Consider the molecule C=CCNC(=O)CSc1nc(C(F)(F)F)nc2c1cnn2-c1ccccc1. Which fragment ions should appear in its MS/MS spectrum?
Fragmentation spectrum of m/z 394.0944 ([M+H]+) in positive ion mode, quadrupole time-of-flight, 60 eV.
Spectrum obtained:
strong (>30%): 184.0374 193.0514 [C11H5N4+] 236.0433 243.0482 [C12H5F2N4+] 263.0544 [C12H6F3N4+] 309.0418 [C13H8F3N4S+]
medium (5-30%): 77.0387 [C6H5+] 164.0310 209.0331 223.0429 241.0043 242.0129 243.0086 250.0584 269.0240 282.0312
CCS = 188.5
